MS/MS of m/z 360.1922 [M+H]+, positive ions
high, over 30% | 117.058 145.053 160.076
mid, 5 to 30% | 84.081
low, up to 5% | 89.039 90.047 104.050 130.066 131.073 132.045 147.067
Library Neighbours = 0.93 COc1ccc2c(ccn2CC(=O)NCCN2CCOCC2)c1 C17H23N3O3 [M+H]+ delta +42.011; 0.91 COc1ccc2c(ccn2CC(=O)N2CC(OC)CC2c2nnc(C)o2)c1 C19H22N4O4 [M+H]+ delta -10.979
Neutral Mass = 359.1845
Formula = C19H25N3O4
Rdbe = 9
Smiles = CCOC(=O)N1CCC(NC(=O)Cn2ccc3cc(OC)ccc32)CC1
Instrument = Bruker timsTOF Pro 2
Collision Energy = 60 eV
Ccs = 189.9
